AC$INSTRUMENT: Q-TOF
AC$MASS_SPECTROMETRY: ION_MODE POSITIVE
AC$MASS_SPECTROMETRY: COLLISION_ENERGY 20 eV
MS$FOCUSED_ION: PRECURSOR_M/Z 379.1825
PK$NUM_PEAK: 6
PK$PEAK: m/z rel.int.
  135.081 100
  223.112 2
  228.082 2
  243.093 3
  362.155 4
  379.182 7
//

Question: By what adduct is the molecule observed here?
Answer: [M+H]+
Question: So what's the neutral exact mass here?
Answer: 378.1744
Question: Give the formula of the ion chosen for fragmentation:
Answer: C23H24FN2O2+
Question: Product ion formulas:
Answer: 362.155 C23H21FNO2+
Question: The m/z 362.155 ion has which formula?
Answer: C23H21FNO2+
Question: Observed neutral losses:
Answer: H3N (ammonia) to 362.155
Question: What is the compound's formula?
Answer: C23H23FN2O2
Question: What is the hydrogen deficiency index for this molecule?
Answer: 13
Question: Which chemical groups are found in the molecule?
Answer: amide; methoxy; secondary amine; benzene ring; aryl fluoride
Question: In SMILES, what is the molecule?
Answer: COc1cc(CNCc2cccc(NC(=O)c3ccc(F)cc3)c2)ccc1C
